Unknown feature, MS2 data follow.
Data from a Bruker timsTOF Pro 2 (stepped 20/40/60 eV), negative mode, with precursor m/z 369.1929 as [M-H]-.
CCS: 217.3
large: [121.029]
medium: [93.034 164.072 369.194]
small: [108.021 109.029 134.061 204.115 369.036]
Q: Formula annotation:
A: C20H26N4O3
Q: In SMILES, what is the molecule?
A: N(C(=O)N1CCOc2cc(O)ccc2C1)c1cn(C)nc1C1CCCCC1
